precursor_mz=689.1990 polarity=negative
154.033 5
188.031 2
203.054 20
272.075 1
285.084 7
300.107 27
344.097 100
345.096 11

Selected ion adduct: [2M-H]-. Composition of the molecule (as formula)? C18H19NO4S. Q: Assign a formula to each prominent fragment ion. 344.097 C18H18NO4S-; 300.107 C17H18NO2S-; 203.054 C12H11OS-; 154.033 C7H8NOS-. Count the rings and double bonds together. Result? 10. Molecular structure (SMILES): c1(C)sc(C(=O)N2CCCC2C(=O)O)cc1-c1ccc(OC)cc1. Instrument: Bruker timsTOF Pro 2. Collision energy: stepped 20/40/60 eV. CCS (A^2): 245.7.
